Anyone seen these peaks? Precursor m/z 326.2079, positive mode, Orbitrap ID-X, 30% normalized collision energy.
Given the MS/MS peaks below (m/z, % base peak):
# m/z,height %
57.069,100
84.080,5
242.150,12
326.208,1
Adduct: [M+H]+
Formula: C16H27N3O4
Fragments: 242.150 C11H20N3O3+; 84.080 C5H10N+; 57.069 C4H9+
Smiles: C1(=O)N(CCOC)C(=O)CN1C1CCN(C(=O)C(C)(C)C)CC1
